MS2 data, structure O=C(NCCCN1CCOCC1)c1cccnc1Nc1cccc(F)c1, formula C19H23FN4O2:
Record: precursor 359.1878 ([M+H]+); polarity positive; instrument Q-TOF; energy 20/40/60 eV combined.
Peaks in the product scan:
95.030	34	C6H4F+
100.076	30	C5H10NO+
128.108	34	C7H14NO+
167.061	44
186.060	23	C11H7FN2+
187.067	46	C11H8FN2+
188.057	21
214.078	78	C12H9FN3+
215.062	999	C12H8FN2O+
244.089	173	C13H11FN3O+
272.120	270	C15H15FN3O+
359.189	649	C19H24FN4O2+
CCS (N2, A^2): 177.5
